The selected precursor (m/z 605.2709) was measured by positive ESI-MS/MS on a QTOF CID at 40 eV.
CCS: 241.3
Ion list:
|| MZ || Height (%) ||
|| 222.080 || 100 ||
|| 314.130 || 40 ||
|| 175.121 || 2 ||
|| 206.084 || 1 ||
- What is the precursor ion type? [2M+Na]+
- Determine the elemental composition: C15H21N3OS
- What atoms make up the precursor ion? C30H42N6NaO2S2+
- Assign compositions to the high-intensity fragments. 314.130 C15H21N3NaOS+
- Please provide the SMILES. CC(C)c1cnc(S(=O)Cc2ccccn2)n1C(C)C
